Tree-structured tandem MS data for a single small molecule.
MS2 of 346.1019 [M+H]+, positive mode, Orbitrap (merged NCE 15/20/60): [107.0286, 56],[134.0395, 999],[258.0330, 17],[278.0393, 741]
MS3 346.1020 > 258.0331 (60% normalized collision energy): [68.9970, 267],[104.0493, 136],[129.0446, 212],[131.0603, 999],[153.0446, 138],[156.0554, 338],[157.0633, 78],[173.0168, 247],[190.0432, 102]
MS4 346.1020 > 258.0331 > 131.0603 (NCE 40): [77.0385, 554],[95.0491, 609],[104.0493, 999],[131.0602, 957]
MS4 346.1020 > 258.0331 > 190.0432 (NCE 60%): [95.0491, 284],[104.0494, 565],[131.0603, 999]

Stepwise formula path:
C17H17FN3O2S+ -(C5H9F)-> C12H8N3O2S+ -(C4HNO2S)-> C8H7N2+
Determine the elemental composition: C17H16FN3O2S. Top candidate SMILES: c1c(C#N)ccc(F)c1CSc1nc(O)cc(=O)n1C1CCCC1.
